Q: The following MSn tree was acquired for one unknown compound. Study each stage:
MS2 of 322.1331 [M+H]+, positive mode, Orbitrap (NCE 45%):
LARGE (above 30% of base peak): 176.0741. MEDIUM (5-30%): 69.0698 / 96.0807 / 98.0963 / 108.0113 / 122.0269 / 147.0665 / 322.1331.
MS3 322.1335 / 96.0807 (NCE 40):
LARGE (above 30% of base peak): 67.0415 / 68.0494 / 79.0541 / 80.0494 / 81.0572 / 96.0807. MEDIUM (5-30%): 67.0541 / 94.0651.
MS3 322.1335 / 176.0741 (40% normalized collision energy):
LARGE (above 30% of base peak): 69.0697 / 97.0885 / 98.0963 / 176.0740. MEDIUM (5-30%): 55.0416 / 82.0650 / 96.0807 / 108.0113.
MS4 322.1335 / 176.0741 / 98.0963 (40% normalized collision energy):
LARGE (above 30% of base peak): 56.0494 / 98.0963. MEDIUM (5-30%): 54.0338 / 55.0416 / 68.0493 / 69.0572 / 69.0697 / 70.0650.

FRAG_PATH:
C14H20N5O2S+, minus C8H10N4O2S gives C6H10N+
C14H20N5O2S+, minus C7H6N4 gives C7H14NO2S+, minus CH2O2S gives C6H12N+
{"formula": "C14H19N5O2S", "smiles": "CS(=O)(=O)N1CCC(CNc2ncnc3cnccc23)CC1"}
